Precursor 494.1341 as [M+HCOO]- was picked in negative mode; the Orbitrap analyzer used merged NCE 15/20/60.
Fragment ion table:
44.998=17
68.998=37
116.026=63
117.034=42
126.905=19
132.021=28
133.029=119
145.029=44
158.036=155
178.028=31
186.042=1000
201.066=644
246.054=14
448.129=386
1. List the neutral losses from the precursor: CH2O2 (formic acid from the adduct) to 448.129
2. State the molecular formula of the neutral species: C22H19F4N3O3
3. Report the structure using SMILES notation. COc1ccc(-c2ccc(=O)n(CCCC(=O)Nc3ccc(F)c(C(F)(F)F)c3)n2)cc1
